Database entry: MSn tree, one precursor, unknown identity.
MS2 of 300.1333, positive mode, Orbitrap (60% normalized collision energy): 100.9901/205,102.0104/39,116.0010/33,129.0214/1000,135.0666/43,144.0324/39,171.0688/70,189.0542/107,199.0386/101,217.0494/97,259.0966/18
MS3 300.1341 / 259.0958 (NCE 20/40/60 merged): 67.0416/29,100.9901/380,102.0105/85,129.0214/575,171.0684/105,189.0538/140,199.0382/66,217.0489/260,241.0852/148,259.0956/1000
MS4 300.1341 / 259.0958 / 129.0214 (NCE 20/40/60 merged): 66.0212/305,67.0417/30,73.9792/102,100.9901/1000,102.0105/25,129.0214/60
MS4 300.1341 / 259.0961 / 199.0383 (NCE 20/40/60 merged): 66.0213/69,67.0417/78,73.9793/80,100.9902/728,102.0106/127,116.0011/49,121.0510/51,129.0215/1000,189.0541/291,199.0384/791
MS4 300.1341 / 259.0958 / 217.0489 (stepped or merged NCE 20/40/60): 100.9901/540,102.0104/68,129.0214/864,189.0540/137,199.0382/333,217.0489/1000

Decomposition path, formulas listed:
C11H19ClN7O+, minus C3H5 gives C8H14ClN7O+, minus CH6N3 gives C7H8ClN4O+
C11H19ClN7O+, minus C3H5 gives C8H14ClN7O+, minus C3H6 gives C5H8ClN7O+
- Adduct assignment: [M+H]+
- Predicted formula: C11H18ClN7O
- Best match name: EIPA
- Structure, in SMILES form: CCN(c1nc(N)c(C(=O)N=C(N)N)nc1Cl)C(C)C
